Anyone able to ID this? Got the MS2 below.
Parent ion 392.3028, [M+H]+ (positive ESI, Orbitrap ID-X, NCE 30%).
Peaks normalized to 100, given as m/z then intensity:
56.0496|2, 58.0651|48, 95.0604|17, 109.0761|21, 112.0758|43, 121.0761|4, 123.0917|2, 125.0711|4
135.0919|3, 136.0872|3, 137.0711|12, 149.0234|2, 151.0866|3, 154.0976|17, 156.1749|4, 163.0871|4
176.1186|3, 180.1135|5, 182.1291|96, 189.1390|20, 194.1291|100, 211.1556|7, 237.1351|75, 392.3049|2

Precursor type [M+H]+; M(neutral) = 392.3028 - 1.0073 = 391.2955 Da.
We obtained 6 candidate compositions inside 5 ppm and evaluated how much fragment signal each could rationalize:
C18H38FN5O3 -0.9 ppm, 20%
C21H37N5O2 +2.0 ppm, 100%
C21H45NOS2 +3.2 ppm, 26%
C16H38ClN9 +4.2 ppm, 35%
Discriminating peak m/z 182.1291: C21H37N5O2 explains as C9H16N3O+; C16H38ClN9 has no candidate.
Fragments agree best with C21H37N5O2, which has 6 rings plus double bonds and a +2.0 ppm error.
Assigned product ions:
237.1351 C11H17N4O2+, loss of C10H21N
194.1291 C10H16N3O+, loss of C11H22N2O
189.1390 C12H17N2+, loss of C9H21N3O2
182.1291 C9H16N3O+, loss of C12H22N2O
112.0758 C6H10NO+, loss of C15H28N4O
109.0761 C6H9N2+, loss of C15H29N3O2
58.0651 C3H8N+, loss of C18H30N4O2
Which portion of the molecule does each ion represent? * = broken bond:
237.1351 *C(=O)NCC1OCCN(C)C1c1cnn(C)c1
194.1291 *CC1OCCN(C)C1c1cnn(C)c1
182.1291 *C1OCCN(C)C1c1cnn(C)c1
112.0758 *CC1OCCN(C)C1*
These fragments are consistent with rac-3-(4,4-diethylcyclohexyl)-1-{[(2R,3R)-4-methyl-3-(1-methyl-1H-pyrazol-4-yl)morpholin-2-yl]methyl}urea, C21H37N5O2 (CCC1(CC)CCC(NC(=O)NCC2OCCN(C)C2c2cnn(C)c2)CC1).
